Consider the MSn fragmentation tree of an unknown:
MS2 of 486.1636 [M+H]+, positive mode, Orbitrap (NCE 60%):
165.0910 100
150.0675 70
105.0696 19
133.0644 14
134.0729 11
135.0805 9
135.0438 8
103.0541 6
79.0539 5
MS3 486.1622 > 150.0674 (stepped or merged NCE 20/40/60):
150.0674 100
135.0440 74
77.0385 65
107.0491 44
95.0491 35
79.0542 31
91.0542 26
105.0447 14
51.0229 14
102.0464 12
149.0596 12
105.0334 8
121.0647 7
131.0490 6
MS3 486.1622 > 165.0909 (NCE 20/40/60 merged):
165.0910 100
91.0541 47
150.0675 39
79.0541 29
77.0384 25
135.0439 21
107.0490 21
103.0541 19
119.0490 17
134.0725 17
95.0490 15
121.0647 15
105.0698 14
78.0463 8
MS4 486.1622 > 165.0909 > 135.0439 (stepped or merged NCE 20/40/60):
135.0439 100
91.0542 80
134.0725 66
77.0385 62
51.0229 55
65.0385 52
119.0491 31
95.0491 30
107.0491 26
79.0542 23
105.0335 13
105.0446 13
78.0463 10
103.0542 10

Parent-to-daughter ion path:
C25H23F3N3O4+ -(C15H10F3N3O2)-> C10H13O2+ -(C2H6)-> C8H7O2+
formula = C25H22F3N3O4
smiles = COc1ccc(CCn2c(=O)c3ncccc3n(Cc3cccc(C(F)(F)F)c3)c2=O)cc1OC
